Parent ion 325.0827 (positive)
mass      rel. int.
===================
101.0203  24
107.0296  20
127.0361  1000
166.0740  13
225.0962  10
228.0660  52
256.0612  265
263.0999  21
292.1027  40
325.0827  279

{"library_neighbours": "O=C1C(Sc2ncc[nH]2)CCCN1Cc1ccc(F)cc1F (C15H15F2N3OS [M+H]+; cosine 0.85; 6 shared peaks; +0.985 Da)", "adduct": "[M+H]+", "formula": "C15H14F2N2O2S", "smiles": "O=C1C(Sc2ncco2)CCCN1Cc1ccc(F)cc1F", "name": "1-[(2,4-difluorophenyl)methyl]-3-(1,3-oxazol-2-ylsulfanyl)piperidin-2-one", "instrument": "Bruker timsTOF Pro 2", "collision_energy": "stepped 20/40/60 eV"}
